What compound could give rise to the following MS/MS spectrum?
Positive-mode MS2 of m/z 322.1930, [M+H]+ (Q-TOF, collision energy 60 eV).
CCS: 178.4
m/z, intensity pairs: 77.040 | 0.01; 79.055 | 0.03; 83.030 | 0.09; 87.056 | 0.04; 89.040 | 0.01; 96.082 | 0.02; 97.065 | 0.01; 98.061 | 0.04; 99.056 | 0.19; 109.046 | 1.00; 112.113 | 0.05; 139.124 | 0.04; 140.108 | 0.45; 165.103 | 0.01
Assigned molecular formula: C17H24FN3O2. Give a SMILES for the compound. CN(Cc1ccc(F)cc1)C(=O)NCCN1CCCCCC1=O.
